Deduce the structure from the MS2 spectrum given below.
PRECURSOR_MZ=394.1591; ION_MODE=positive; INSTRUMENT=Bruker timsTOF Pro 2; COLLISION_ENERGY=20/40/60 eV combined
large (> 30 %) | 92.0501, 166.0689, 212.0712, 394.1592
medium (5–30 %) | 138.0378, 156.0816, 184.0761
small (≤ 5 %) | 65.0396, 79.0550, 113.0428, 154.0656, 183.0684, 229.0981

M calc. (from [M+H]+): 394.1591 - 1.0073 = 393.1518 Da
Candidate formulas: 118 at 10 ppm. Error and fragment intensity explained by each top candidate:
C15H23N9S2 +0.1 ppm, 100%
C19H24FN3O3S -1.1 ppm, 100%
C22H23N3O2S +1.8 ppm, 100%
C14H19N9O5 +2.3 ppm, 100%
C20H28NO3PS -2.4 ppm, 100%
The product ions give C22H23N3O2S and C15H23N9S2 the same support; formula: C22H23N3O2S (+1.8 ppm, RDBE 13).
Assign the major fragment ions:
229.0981 C13H13N2O2+, loss of C9H11NS
212.0712 C13H10NO2+, loss of C9H14N2S
184.0761 C12H10NO+, loss of C10H14N2OS
166.0689 C9H12NS+, loss of C13H12N2O2
156.0816 C11H10N+, loss of C11H14N2O2S
154.0656 C11H8N+, loss of C11H16N2O2S
138.0378 C7H8NS+, loss of C15H16N2O2
92.0501 C6H6N+, loss of C16H18N2O2S
The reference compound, O=C(NCCc1nc2c(s1)CCCC2)c1ccc(OCc2ccccn2)cc1, has the formula C22H23N3O2S.
